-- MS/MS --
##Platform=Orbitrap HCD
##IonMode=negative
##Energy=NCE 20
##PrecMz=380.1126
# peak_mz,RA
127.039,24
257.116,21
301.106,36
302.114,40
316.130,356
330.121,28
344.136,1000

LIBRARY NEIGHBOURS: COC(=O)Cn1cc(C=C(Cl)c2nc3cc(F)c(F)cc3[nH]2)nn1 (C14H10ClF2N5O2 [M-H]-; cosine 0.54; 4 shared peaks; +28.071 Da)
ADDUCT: [M+Cl]-
CANDIDATE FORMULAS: C16H19N5O4 (-1.5 ppm), C10H28N5O2PS2 (+2.9 ppm), C10H24ClN5O6 (+4.9 ppm); 28 CHNOPSFCl formulas within 5 ppm
FORMULA: C16H19N5O4
SMILES: COc1ccc(C(=O)NC2CCC(C(=O)O)CC2)cc1-n1cnnn1
